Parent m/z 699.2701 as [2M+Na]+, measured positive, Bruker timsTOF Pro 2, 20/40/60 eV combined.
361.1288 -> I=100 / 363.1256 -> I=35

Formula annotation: C17H23ClN2O3.
